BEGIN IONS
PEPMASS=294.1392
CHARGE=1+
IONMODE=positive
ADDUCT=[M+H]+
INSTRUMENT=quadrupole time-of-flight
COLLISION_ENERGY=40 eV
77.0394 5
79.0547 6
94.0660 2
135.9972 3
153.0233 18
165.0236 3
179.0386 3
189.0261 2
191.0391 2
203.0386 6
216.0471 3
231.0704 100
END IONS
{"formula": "C13H19N5OS", "groups": "alcohol; tertiary amine; piperidine; thiazole; pyrimidine", "smiles": "CN(C)CC1(O)CCCN(c2ncnc3scnc23)C1"}
